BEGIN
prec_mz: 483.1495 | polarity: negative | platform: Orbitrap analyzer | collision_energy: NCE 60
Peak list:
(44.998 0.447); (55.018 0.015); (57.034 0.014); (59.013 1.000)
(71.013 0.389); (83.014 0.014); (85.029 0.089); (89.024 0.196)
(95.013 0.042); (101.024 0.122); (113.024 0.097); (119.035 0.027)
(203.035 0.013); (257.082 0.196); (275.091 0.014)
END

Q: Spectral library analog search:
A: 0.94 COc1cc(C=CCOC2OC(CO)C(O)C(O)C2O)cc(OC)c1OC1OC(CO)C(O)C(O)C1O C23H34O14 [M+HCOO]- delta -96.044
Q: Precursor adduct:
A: [M+HCOO]-
Q: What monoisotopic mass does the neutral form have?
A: 438.1526
Q: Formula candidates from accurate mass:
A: C18H29ClF5O2P (-0.2 ppm), C13H27ClF3N6O3P (-2.3 ppm), C21H26O10 (-3.0 ppm), C13H27FN2O13 (+3.6 ppm), C19H24F5N2O2P (+4.0 ppm); 123 CHNOPSFCl formulas within 5 ppm
Q: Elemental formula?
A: C21H26O10
Q: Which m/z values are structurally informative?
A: 113.024 = hexuronic-acid or hexose ring fragment, 59.013 = acetate or sugar cross-ring ion
Q: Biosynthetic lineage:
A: Polyketides / Chromanes
Q: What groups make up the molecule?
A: phenol, alcohol, glycoside, benzene ring
Q: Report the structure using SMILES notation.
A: Cc1cc(=O)c2c(O)c3c(cc2o1)OC(C)(C)C(OC1OC(CO)C(O)C(O)C1O)C3
Q: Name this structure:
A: sec-o-Glucosylhamaudol
Q: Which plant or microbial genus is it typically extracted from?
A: Saposhnikovia
